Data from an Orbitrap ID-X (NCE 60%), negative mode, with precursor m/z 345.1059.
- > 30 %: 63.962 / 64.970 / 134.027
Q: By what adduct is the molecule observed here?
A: [M-H]-
Q: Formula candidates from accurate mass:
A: C13H22N4O3S2 (-0.5 ppm), C16H18F4N2S (+1.4 ppm), C12H18N4O8 (+2.1 ppm); 44 CHNOPSFCl formulas within 5 ppm
Q: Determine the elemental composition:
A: C13H22N4O3S2
Q: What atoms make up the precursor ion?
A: C13H21N4O3S2-
Q: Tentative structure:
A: n1nc(NCC(C)(O)CSC)ccc1S(=O)(=O)NCC1CC1
Q: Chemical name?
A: N-(cyclopropylmethyl)-6-{[2-hydroxy-2-methyl-3-(methylsulfanyl)propyl]amino}pyridazine-3-sulfonamide
